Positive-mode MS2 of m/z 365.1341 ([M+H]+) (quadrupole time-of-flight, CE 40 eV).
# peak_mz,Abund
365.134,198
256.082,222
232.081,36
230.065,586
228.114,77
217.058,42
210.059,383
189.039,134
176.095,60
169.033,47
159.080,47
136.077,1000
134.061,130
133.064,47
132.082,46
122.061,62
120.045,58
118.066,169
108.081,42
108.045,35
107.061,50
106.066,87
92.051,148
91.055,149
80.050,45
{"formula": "C16H15F3N6O", "smiles": "Oc1ccccc1N1CCN(c2ccc3nnc(C(F)(F)F)n3n2)CC1", "name": "2-{4-[3-(trifluoromethyl)-[1,2,4]triazolo[4,3-b]pyridazin-6-yl]piperazin-1-yl}phenol"}
